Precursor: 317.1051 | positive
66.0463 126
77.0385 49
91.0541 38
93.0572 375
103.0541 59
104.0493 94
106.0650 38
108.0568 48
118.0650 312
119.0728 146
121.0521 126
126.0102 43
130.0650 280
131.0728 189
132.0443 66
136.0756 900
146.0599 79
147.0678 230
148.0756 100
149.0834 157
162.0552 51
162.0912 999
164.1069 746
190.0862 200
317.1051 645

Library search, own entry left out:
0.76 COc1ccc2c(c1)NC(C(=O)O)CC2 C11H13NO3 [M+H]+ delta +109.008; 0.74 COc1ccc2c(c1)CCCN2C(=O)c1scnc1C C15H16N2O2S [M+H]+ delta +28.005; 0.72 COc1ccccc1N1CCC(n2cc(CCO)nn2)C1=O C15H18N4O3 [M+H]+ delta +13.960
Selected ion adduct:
[M+H]+
Determine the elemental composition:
C17H17ClN2O2
What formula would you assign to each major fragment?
164.1069 C10H14NO+, 162.0912 C10H12NO+, 136.0756 C8H10NO+
Rings/DBs:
10
Structure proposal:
c1(NC(=O)N2CCCc3cc(OC)ccc32)ccc(Cl)cc1
Which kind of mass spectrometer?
Orbitrap ID-X, MSn scans merged into one pseudo-MS2
Which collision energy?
stepped or merged NCE 20/30/40/60
